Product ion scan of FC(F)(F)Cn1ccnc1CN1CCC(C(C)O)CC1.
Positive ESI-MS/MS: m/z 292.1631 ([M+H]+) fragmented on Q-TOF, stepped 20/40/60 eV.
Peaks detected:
mz;Abundance (%)
97.065;4
124.113;14
140.107;3
142.123;100
292.164;30
CCS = 162.3
